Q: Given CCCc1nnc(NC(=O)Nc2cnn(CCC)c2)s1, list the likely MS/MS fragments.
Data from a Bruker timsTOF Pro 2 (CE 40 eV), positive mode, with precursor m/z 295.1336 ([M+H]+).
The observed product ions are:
{"mz": [75.001, 82.040, 82.066, 84.056, 85.076, 99.092, 102.038, 109.076, 110.035, 115.020, 126.103, 127.033, 144.059, 152.082, 170.039], "RelativeIntensity": [25, 3, 2, 11, 2, 2, 13, 6, 100, 8, 16, 12, 75, 37, 33], "assignment": ["", "C3H4N3+", "", "C3H6N3+", "", "", "", "C6H9N2+", "C4H4N3O+", "", "C6H12N3+", "C5H7N2S+", "C5H10N3S+", "C7H10N3O+", "C6H8N3OS+"]}
